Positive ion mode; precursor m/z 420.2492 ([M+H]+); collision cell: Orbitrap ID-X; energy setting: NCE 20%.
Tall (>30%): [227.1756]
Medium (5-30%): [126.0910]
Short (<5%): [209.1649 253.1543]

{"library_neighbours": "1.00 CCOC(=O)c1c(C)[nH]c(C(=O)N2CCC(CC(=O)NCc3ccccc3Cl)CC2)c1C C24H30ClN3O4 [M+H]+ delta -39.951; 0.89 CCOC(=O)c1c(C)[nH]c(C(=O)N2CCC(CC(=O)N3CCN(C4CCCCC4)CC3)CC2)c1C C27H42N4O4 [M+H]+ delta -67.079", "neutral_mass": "419.2420", "formula": "C22H33N3O5", "smiles": "CCOC(=O)c1c(C)[nH]c(C(=O)N2CCC(CC(=O)NCC3CCCO3)CC2)c1C"}
